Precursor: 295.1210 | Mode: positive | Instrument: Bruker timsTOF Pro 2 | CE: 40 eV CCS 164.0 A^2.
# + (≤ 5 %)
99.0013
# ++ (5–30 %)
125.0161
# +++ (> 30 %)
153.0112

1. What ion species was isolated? [M+H]+
2. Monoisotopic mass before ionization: 294.1135
3. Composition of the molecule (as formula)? C15H19ClN2O2
4. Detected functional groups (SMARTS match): amide; benzene ring; piperidine; aryl chloride
5. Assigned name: 2-[1-(2-chloro-4-methylbenzoyl)piperidin-3-yl]acetamide
6. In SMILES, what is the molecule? Cc1ccc(C(=O)N2CCCC(CC(N)=O)C2)c(Cl)c1
